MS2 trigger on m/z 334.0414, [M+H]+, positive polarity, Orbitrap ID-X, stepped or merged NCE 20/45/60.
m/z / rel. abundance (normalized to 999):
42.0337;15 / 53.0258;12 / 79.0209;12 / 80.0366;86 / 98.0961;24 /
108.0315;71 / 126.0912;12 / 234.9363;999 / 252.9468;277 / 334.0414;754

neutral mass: 333.0338
precursor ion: C11H17IN3O+
fragments: 234.9363 C5H4IN2O+; 108.0315 C5H4N2O+; 80.0366 C4H4N2+
formula: C11H16IN3O
groups: amide, pyrazole
smiles: Cn1cc(I)c(C(=O)N2CCCCCC2)n1
